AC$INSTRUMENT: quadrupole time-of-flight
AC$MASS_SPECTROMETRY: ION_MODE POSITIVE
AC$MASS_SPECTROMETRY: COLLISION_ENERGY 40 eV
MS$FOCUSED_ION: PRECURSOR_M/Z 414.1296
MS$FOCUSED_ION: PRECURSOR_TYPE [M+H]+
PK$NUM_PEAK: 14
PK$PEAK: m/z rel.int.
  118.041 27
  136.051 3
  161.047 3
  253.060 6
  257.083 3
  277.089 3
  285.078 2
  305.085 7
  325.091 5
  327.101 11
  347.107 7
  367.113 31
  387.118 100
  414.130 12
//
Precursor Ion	C19H15F3N7O+
Formula	C19H14F3N7O
Rdbe	15
Smiles	Cc1ccccc1-n1ncc(C(=O)Nc2ccc(-n3cncn3)nc2)c1C(F)(F)F
